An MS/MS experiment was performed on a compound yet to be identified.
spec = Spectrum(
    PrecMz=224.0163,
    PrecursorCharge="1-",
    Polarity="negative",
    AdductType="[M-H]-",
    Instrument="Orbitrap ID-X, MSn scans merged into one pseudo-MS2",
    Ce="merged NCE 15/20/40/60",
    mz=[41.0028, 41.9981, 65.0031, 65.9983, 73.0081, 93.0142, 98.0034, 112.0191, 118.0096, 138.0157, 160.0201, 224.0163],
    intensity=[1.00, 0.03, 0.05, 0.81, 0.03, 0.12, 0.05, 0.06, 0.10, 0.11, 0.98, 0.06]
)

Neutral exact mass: 225.0237. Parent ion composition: C10H4F2NO3-. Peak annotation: 160.0201 C9H3FNO-; 93.0142 C6H2F-; 65.9983 C3NO-. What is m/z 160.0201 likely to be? C9H3FNO-. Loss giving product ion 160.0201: CHFO2. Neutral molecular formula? C10H5F2NO3. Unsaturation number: 8. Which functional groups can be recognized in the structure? carboxylic acid; benzene ring; aryl fluoride. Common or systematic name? 3-(2,6-difluorophenyl)-1,2-oxazole-5-carboxylic acid. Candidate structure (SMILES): O=C(O)c1cc(-c2c(F)cccc2F)no1.
